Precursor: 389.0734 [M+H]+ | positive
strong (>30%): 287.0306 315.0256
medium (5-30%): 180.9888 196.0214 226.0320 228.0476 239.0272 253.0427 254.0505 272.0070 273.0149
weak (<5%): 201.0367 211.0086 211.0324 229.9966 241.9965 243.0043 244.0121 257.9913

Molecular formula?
C17H16N4O3S2
Functional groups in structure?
amide; imide; methoxy; urea; thioether; benzene ring; thiophene
Structure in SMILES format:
CNC(=O)NC(=O)CSc1ncnc2scc(-c3cccc(OC)c3)c12
MS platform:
Orbitrap ID-X, MSn scans merged into one pseudo-MS2
Energy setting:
stepped or merged NCE 20/30/40/60
